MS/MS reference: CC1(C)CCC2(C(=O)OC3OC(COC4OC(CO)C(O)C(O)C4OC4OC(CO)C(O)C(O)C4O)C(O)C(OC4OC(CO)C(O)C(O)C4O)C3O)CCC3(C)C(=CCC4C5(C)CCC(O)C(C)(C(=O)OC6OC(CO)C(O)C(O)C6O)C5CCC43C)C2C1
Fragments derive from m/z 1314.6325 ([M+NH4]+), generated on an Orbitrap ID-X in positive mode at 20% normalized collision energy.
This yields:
85.0281 14 C4H5O2+
127.0385 10 C6H7O3+
145.0492 44 C6H9O4+
163.0597 35 C6H11O5+
289.0924 8 C12H17O8+
325.1130 100 C12H21O10+
441.3359 16
